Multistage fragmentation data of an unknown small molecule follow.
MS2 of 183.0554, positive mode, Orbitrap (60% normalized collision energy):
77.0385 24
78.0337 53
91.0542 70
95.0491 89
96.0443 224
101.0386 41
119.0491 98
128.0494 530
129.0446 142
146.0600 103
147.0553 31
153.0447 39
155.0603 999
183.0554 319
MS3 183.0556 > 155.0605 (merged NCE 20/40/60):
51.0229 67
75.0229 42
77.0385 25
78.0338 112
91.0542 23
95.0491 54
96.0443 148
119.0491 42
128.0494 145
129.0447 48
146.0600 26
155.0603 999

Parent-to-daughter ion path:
C11H7N2O+ -(CO)-> C10H7N2+
1. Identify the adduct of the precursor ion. [M+H]+
2. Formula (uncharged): C11H6N2O
3. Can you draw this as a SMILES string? O=C1c2ncccc2-c2cccnc21
4. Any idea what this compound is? 1,8-Diazafluoren-9-one
